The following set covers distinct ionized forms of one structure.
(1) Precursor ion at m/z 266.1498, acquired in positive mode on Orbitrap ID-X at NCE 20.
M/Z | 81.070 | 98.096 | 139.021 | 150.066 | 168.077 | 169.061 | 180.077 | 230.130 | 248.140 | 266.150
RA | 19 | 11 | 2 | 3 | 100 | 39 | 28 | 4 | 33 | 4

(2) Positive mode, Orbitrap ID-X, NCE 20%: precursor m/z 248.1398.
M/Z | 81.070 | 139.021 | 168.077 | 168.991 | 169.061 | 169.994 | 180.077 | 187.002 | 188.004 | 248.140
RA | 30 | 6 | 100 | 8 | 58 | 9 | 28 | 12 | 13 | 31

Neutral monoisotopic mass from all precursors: 265.1425 from 266.1498 as [M+H]+; 265.1431 from 248.1398 as [M+H-H2O]+.
1. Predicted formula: C13H19N3O3
2. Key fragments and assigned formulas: from the [M+H-H2O]+ precursor, 180.077 C8H10N3O2+; 168.077 C7H10N3O2+; 81.070 C6H9+
3. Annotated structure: Cc1n[nH]c(=O)c(C(=O)NCC2CCCC2O)c1C
